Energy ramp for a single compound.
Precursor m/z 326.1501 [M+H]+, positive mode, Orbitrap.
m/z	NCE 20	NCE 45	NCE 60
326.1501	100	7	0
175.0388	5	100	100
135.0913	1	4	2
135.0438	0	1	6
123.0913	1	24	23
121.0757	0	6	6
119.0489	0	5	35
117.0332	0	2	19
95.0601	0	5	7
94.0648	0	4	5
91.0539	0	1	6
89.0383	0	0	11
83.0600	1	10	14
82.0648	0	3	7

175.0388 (C10H7O3+) becomes the base peak at high energy, while 326.1501 (C18H20N3O3+) holds that role at low energy.
FRAGMENTS	175.0388 C10H7O3+; 123.0913 C7H11N2+; 119.0489 C8H7O+; 117.0332 C8H5O+; 89.0383 C7H5+; 83.0600 C4H7N2+
FORMULA	C18H19N3O3
SMILES	COc1cccc2cc(C(=O)N3CC(Cn4ccnc4C)C3)oc12
